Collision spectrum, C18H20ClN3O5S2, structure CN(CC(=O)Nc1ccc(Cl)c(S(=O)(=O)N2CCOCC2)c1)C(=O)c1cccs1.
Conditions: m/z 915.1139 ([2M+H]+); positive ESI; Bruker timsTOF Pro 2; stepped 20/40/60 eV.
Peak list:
+++ (above 30% of base peak): m/z 182.028 [C8H8NO2S+]
++ (5-30%): m/z 110.990 [C5H3OS+], 154.032 [C7H8NOS+]
Ion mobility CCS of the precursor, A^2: 278.1
